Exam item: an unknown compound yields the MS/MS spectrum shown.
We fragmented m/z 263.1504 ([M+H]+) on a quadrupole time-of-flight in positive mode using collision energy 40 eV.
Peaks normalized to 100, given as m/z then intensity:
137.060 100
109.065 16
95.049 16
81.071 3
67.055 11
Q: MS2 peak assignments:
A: 137.060 C8H9O2+, 109.065 C7H9O+, 95.049 C6H7O+
Q: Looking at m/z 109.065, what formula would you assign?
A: C7H9O+
Q: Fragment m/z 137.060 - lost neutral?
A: C5H10N4
Q: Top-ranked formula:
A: C13H18N4O2
Q: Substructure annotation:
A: amide; furan
Q: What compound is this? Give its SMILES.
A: CCn1cnnc1CNC(=O)c1c(C)oc(C)c1C
